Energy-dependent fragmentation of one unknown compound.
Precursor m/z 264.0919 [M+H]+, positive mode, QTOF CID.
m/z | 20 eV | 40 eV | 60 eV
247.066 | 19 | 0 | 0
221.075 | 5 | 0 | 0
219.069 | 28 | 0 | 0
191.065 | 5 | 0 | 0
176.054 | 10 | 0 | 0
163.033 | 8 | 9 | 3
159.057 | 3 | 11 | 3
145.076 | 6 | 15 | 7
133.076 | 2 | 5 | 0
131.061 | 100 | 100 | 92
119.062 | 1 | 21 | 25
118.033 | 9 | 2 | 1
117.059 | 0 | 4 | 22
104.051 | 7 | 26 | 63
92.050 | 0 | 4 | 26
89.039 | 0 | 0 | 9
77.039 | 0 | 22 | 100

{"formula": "C11H13N5OS", "smiles": "CC(SCc1nnnn1-c1ccccc1)C(N)=O"}
